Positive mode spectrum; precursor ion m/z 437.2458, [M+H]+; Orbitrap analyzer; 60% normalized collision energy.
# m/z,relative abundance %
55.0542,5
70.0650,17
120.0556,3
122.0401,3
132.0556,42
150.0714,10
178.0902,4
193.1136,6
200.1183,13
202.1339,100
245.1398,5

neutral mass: 436.2387
formula: C24H29FN6O
rdbe: 13
groups: tertiary amine; aniline nitrogen; benzene ring; pyridine; piperidine; piperazine; aryl fluoride
smiles: CC1CCN(c2ccc(-c3noc(CN4CCN(c5ccccc5F)CC4)n3)cn2)CC1
